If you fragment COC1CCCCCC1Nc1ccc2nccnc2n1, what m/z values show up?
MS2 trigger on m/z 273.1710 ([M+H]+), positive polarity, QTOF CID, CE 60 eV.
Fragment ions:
BIG PEAKS [>30%]: 130.0409 147.0674 158.0717. MID-SIZE PEAKS [5-30%]: 77.0400 79.0302 95.0866 103.0301 132.0563 144.0562 145.0642 171.0672.
Collision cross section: 162.8
